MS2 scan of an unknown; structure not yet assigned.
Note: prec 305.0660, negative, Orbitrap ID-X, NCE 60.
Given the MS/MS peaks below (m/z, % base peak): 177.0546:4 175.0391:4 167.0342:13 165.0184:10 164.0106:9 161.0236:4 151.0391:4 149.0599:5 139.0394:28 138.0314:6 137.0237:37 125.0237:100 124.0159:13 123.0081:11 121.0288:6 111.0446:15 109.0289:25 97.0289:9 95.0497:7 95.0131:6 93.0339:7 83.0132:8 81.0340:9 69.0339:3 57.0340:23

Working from [M-H]-: M = 305.0660 + 1.0073 = 306.0733 Da.
For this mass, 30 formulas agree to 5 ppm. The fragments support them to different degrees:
C10H15ClN4O5 +0.6 ppm, 98%
C9H15N4O6P +1.2 ppm, 99%
C13H16F2O4S -1.5 ppm, 100%
C15H14O7 -2.2 ppm, 100%
Result: C15H14O7 (-2.2 ppm, RDBE 9). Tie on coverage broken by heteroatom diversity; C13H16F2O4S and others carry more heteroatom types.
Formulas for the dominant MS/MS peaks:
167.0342 C8H7O4-, loss of C7H6O3
139.0394 C7H7O3-, loss of C8H6O4
137.0237 C7H5O3-, loss of C8H8O4
125.0237 C6H5O3-, loss of C9H8O4
124.0159 C6H4O3-, loss of C9H9O4
123.0081 C6H3O3-, loss of C9H10O4
111.0446 C6H7O2-, loss of C9H6O5
109.0289 C6H5O2-, loss of C9H8O5
57.0340 C3H5O-, loss of C12H8O6
Substructure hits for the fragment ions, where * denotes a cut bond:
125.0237 *c1cc(O)c(O)c(O)c1
124.0159 *c1cc(O)c(O)c(O)c1
123.0081 *c1cc(O)c(O)c(O)c1
Final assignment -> (+)-Gallocatechin, C15H14O7, Oc1cc(O)c2c(c1)OC(c1cc(O)c(O)c(O)c1)C(O)C2
